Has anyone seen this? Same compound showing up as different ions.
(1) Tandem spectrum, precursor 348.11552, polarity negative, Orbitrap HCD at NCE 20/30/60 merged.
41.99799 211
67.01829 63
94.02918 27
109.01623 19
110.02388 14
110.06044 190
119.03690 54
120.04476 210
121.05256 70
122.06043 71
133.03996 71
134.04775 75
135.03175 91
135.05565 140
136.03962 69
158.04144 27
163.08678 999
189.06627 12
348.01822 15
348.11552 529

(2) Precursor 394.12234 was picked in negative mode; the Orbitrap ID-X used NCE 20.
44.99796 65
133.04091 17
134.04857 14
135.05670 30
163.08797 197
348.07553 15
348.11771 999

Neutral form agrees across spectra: 349.1228 from 348.11552 as [M-H]-, 349.1241 from 394.12234 as [M+HCOO]-.
1. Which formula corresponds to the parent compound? C17H17F2N3O3
2. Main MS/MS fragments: from the [M-H]- precursor, 163.08678 C9H11N2O-; 135.05565 C7H7N2O-; 120.04476 C7H6NO-; 110.06044 C6H8NO-; 41.99799 CNO-
3. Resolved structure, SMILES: CC(C(=O)Nc1cccc(OC(F)F)c1)n1nc2c(cc1=O)CCC2
